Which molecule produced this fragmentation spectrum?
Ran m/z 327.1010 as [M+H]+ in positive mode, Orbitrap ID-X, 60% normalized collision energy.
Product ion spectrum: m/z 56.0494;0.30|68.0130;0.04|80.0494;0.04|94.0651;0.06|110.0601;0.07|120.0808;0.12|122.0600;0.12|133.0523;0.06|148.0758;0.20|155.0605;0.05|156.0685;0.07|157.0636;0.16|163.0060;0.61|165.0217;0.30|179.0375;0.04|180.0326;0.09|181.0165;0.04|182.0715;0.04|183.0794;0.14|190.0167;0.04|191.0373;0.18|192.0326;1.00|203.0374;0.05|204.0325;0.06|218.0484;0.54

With [M+H]+ as the ion type, we get M = 327.1010 - 1.0073 = 326.0937.
formula_candidates=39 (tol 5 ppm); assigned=C17H15ClN4O; error=+0.9 ppm; rdbe=12
Product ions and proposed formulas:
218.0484 C11H9ClN3+, loss of C6H7NO
192.0326 C9H7ClN3+, loss of C8H9NO
191.0373 C10H8ClN2+, loss of C7H8N2O
165.0217 C8H6ClN2+, loss of C9H10N2O
163.0060 C8H4ClN2+, loss of C9H12N2O
157.0636 C9H7N3+, loss of C8H9ClNO
148.0758 C9H10NO+, loss of C8H6ClN3
120.0808 C8H10N+, loss of C9H6ClN3O
56.0494 C3H6N+, loss of C14H10ClN3O
Which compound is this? 6-chloro-4-{3-[(2-methylpyridin-4-yl)oxy]azetidin-1-yl}quinazoline, C17H15ClN4O, SMILES Cc1cc(OC2CN(c3ncnc4ccc(Cl)cc34)C2)ccn1.
